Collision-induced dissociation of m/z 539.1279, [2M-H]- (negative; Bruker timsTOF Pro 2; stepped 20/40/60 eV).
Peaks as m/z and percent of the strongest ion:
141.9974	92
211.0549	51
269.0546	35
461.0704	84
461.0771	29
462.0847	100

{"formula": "C11H14N2O4S", "fragments": "211.0549 C9H11N2O2S-; 141.9974 C5H4NO2S-", "smiles": "S(=O)(=O)(c1cccnc1)N(CC(=O)O)C1CCC1"}
